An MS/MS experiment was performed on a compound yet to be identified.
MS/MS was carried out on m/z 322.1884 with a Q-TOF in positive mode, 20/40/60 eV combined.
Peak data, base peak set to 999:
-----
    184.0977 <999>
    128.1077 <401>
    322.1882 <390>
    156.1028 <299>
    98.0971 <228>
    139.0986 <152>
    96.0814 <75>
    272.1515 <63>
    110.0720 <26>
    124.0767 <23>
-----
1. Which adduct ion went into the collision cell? [M+H]+
2. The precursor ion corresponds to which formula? C15H24N5O3+
3. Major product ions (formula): 272.1515 C14H18N5O+; 184.0977 C9H14NO3+; 156.1028 C8H14NO2+; 139.0986 C6H11N4+; 128.1077 C7H14NO+; 98.0971 C6H12N+; 96.0814 C6H10N+
4. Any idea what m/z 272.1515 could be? C14H18N5O+
5. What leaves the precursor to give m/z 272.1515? CH6O2
6. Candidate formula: C15H23N5O3
7. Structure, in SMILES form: COC1CCCCN(CC(=O)NCc2nncn2C2CC2)C1=O
8. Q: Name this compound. N-[(4-cyclopropyl-4H-1,2,4-triazol-3-yl)methyl]-2-(3-methoxy-2-oxoazepan-1-yl)acetamide
